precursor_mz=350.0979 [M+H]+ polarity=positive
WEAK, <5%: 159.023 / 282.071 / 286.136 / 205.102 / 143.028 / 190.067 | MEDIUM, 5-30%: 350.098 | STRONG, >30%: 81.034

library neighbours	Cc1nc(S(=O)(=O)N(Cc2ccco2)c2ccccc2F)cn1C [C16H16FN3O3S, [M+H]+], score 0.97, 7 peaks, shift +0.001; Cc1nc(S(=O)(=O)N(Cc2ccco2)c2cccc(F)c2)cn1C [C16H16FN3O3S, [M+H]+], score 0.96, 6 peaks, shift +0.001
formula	C16H16FN3O3S
groups	aniline nitrogen, sulfonamide, benzene ring, furan, imidazole, aryl fluoride
name	N-(4-fluorophenyl)-N-[(furan-2-yl)methyl]-1,2-dimethyl-1H-imidazole-4-sulfonamide
smiles	Cc1nc(S(=O)(=O)N(Cc2ccco2)c2ccc(F)cc2)cn1C
instrument	Bruker timsTOF Pro 2
collision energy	20 eV
ccs	172.3
